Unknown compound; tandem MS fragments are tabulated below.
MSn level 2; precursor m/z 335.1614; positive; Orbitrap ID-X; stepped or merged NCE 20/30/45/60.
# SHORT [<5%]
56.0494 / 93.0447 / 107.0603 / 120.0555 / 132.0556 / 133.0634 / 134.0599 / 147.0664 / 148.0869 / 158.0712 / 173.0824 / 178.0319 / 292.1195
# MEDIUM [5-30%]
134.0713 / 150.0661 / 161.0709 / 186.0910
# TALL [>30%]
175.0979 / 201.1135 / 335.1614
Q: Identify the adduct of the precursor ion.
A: [M+H]+
Q: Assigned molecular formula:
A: C18H18N6O
Q: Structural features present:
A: aniline nitrogen; benzene ring; piperazine; pyrazole
Q: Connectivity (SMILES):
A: Cc1cc2c(N3CCN(c4nc5ccccc5o4)CC3)nccn2n1
